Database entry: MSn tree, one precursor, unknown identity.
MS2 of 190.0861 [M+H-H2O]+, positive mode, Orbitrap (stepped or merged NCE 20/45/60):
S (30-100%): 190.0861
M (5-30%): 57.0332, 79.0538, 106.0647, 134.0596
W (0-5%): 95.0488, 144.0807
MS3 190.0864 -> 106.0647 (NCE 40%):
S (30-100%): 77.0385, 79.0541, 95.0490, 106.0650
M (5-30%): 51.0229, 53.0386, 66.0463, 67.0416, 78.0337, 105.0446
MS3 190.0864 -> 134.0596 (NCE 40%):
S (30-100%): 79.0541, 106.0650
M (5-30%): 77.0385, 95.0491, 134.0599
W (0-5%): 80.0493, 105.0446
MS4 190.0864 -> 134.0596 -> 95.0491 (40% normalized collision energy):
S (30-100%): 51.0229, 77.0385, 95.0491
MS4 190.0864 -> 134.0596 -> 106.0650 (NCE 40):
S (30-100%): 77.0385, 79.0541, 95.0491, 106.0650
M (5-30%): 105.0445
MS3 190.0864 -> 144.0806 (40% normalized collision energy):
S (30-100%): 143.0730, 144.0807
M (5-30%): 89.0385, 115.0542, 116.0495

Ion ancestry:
C11H12NO2+ -(C4H4O2)-> C7H8N+
C11H12NO2+ -(C3H4O)-> C8H8NO+ -(C2HN)-> C6H7O+
C11H12NO2+ -(C3H4O)-> C8H8NO+ -(CO)-> C7H8N+
C11H12NO2+ -(CH2O2)-> C10H10N+
Deduce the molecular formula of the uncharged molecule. C11H13NO3. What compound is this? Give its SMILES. CCC(=O)Nc1c(C)cccc1C(=O)O.
